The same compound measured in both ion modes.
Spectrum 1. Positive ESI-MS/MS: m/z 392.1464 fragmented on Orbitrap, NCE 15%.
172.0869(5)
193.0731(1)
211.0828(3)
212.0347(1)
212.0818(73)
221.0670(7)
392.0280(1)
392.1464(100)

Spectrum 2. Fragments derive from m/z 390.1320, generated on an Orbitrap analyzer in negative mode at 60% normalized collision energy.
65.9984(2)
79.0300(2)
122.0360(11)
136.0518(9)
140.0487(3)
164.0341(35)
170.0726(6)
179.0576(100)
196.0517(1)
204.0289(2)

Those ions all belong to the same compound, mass 391.1391 from 392.1464 as [M+H]+; 391.1393 from 390.1320 as [M-H]-.
Q: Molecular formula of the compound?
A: C19H17N7O3
Q: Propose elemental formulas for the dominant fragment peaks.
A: from the [M+H]+ precursor, 221.0670 C9H9N4O3+; 212.0818 C12H10N3O+; 172.0869 C10H10N3+
Q: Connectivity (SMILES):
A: Cn1c(=O)c2c(ncn2CC(=O)Nc2ccc(-c3ccccc3)nn2)n(C)c1=O
